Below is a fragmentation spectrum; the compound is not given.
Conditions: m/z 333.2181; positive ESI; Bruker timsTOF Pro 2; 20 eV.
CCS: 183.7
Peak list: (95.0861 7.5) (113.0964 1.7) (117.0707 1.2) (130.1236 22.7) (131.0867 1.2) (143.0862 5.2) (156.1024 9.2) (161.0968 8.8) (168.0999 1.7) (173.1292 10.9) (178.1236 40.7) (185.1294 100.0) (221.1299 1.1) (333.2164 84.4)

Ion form [M+H]+; neutral M computed as 333.2181 - 1.0073 = 332.2108.
10 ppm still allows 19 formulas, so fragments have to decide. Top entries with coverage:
C12H28N8OS +0.4 ppm, 92%
C19H28N2O3 +2.5 ppm, 99%
C12H25FN8O2 +7.1 ppm, 92%
Taking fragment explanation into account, C19H28N2O3 ranks highest (+2.5 ppm; RDBE 7).
Main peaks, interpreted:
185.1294 C9H17N2O2+, loss of C10H12O
178.1236 C11H16NO+, loss of C8H13NO2
173.1292 C8H17N2O2+, loss of C11H12O
161.0968 C11H13O+, loss of C8H16N2O2
156.1024 C8H14NO2+, loss of C11H15NO
143.0862 C11H11+, loss of C8H18N2O3
130.1236 C7H16NO+, loss of C12H13NO2
95.0861 C7H11+, loss of C12H18N2O3
Record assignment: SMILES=O=C(NCC1CCOC1c1ccccc1)NC1CCCCC1CO; formula=C19H28N2O3
A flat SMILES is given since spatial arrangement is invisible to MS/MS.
